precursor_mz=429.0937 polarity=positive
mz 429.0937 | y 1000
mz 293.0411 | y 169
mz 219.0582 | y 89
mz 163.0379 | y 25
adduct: [M+H]+
candidate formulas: C21H20N2O4S2 (-0.1 ppm), C19H22FO6PS (+1.3 ppm), C29H16O2S (-1.6 ppm), C12H17ClF3N8O2P (+2.7 ppm), C15H17ClN6O7 (+4.0 ppm); 154 CHNOPSFCl formulas within 5 ppm
formula: C21H20N2O4S2
fragments: 293.0411 C13H13N2O2S2+, 219.0582 C11H11N2OS+
smiles: O=c1c2c3c(sc2nc(SCC(=O)c2ccc4c(c2)OCCO4)n1CC)CCC3
instrument: Orbitrap ID-X
collision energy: NCE 20
